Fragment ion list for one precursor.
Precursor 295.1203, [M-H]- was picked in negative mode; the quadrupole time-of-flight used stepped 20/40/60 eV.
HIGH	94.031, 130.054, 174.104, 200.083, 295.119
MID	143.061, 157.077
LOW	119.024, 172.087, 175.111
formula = C16H16N4O2
smiles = O=C(NCCCc1nc2ccccc2[nH]1)c1ccc(O)nc1
